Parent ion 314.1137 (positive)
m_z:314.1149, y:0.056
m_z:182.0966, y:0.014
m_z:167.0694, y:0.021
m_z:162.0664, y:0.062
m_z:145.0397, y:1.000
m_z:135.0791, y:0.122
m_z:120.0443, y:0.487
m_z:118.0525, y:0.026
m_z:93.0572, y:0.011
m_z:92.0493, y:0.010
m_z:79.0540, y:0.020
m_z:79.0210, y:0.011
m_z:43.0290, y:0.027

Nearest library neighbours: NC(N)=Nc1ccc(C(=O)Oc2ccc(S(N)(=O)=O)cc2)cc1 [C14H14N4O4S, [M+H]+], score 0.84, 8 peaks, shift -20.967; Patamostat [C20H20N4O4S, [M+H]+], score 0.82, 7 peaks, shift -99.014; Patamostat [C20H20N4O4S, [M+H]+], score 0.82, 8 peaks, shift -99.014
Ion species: [M+H]+
MONOISOTOPIC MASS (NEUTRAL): 313.1063
Candidate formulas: C16H15N3O4 (+0.5 ppm), C9H15N9O2S (-1.7 ppm), C9H12F5N7 (-3.2 ppm), C19H14F3N (-4.5 ppm); 23 CHNOPSFCl formulas within 5 ppm
So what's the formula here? C16H15N3O4
Inferred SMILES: NC(N)=Nc1ccc(C(=O)Oc2ccc(CC(=O)O)cc2)cc1
MS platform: Orbitrap ID-X
Collision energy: 45% (normalized)
